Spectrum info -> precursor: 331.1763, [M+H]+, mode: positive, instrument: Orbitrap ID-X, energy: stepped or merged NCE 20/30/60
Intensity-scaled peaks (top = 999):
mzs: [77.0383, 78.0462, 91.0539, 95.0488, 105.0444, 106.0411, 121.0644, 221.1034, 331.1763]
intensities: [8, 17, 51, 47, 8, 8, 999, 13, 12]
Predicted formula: C17H22N4O3. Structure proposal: COc1ccc(Cn2ccc(NC(=O)N3CCOC(C)C3)n2)cc1.
